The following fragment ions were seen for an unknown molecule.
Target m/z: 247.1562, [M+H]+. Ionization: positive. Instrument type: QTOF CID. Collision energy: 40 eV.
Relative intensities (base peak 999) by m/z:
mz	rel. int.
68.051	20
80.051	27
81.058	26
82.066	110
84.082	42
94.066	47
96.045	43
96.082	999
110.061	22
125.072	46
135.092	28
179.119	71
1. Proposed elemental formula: C13H18N4O
2. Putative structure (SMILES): Cc1cc(CN2CCCC2Cn2cccn2)no1
3. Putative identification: 5-methyl-3-({2-[(1H-pyrazol-1-yl)methyl]pyrrolidin-1-yl}methyl)-1,2-oxazole
